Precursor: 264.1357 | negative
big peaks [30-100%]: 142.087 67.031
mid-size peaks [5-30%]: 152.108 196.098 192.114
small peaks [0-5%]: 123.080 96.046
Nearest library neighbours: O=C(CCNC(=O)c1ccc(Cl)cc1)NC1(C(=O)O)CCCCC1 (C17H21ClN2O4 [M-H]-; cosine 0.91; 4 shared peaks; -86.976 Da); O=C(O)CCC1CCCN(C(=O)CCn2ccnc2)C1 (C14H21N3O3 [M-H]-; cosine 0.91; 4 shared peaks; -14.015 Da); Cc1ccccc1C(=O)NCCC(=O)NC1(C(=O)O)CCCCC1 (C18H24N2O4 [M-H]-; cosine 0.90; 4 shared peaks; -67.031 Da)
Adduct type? [M-H]-
Which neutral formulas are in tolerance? C13H19N3O3 (+1.3 ppm), C8H20ClN7O (+4.5 ppm), C11H24NO4P (-5.0 ppm), C11H16FN7 (-8.1 ppm); 10 CHNOPSFCl formulas within 10 ppm
MolecularFormula: C13H19N3O3
Write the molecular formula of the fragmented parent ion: C13H18N3O3-
Molecular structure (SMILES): CC1CC(C(=O)O)CCN1C(=O)CCn1cccn1
What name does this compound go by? rac-(2R,4R)-2-methyl-1-[3-(1H-pyrazol-1-yl)propanoyl]piperidine-4-carboxylic acid
Instrument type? Bruker timsTOF Pro 2
Collision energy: 40 eV
